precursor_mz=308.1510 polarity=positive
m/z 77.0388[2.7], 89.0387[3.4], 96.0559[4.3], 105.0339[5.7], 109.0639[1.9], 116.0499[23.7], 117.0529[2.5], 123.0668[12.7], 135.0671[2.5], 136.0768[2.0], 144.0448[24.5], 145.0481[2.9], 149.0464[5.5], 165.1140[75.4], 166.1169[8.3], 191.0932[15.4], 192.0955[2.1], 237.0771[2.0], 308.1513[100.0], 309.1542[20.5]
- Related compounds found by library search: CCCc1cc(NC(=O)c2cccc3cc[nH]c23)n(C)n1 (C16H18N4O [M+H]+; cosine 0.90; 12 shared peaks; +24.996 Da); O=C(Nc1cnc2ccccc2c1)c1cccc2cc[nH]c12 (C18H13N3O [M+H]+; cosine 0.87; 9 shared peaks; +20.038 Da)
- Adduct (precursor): [M+H]+
- Chemical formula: C17H17N5O
- Which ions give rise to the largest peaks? 165.1140 C8H13N4+, 144.0448 C9H6NO+, 116.0499 C8H6N+
- SMILES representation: O=C(Nc1cncnc1N1CCCC1)c1cccc2cc[nH]c12
- What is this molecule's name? N-[4-(pyrrolidin-1-yl)pyrimidin-5-yl]-1H-indole-7-carboxamide
- Instrument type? Bruker timsTOF Pro 2
- Energy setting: 20/40/60 eV combined
- CCS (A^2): 176.8
